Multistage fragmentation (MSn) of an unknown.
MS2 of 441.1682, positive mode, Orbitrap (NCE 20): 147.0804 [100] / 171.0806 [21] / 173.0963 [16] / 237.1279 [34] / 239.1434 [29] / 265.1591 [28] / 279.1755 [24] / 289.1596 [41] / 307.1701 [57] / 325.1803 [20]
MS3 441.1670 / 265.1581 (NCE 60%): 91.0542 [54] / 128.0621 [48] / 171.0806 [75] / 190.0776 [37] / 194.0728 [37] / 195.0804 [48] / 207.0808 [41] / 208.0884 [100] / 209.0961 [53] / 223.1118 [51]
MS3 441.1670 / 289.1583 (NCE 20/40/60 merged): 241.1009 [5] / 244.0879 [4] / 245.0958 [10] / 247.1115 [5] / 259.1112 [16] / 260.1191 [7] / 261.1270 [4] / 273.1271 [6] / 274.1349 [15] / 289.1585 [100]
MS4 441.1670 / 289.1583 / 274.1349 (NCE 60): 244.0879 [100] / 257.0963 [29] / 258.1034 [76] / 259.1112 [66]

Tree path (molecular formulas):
C21H30O8P+, minus C2H9O7P gives C19H21O+
C21H30O8P+, minus H9O7P gives C21H21O+, minus CH3 gives C20H18O+
{"adduct": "[M+H]+", "formula": "C21H29O8P", "class": "Lipids and lipid-like molecules > Steroids and steroid derivatives > Pregnane steroids", "name": "Prednisolone phosphate", "smiles": "CC12C=CC(=O)C=C1CCC1C2C(O)CC2(C)C1CCC2(O)C(=O)COP(=O)(O)O"}
